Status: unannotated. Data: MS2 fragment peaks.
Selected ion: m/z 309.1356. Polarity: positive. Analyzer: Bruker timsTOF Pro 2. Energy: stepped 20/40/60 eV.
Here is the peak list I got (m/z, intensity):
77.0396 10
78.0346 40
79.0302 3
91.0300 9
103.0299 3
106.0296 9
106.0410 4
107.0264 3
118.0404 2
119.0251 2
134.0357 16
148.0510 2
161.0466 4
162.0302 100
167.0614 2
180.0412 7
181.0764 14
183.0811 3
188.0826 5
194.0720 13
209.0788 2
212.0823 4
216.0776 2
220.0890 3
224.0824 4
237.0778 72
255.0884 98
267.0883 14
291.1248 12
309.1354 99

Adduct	[M+H]+
Formula	C17H16N4O2
Smiles	O=C(c1cccn2c(=O)[nH]nc12)N(CC1CC1)c1ccccc1
